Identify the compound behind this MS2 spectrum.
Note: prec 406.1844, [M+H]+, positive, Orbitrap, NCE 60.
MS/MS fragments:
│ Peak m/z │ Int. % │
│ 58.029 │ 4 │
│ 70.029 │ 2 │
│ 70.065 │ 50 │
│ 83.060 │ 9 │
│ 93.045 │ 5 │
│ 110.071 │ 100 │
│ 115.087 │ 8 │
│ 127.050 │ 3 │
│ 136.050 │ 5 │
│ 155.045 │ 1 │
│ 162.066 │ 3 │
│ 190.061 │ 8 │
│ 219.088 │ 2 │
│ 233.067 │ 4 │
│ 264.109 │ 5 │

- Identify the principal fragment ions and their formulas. 190.061 C9H8N3O2+, 115.087 C5H11N2O+, 110.071 C5H8N3+, 83.060 C4H7N2+, 70.065 C4H8N+
- Assign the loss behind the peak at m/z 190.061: C8H16N4O3
- Proposed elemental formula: C17H23N7O5
- Can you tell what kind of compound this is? Carboxylic acids and derivatives / Amino acids, peptides, and analogues
- Detected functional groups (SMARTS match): amide, imide, urea, pyrrolidine, imidazole
- Top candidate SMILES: CN1C(=O)CC(C(=O)NC(Cc2cnc[nH]2)C(=O)N2CCCC2C(N)=O)NC1=O
- Common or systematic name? Taltirelin
